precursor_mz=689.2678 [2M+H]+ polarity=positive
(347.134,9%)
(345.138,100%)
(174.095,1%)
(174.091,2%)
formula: C17H20N4O2S
smiles: s1nc(C)c(C(=O)NCc2ccc(N3CCCC3=O)cc2)c1NC
instrument: Bruker timsTOF Pro 2
collision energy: 20 eV
ccs: 253.0
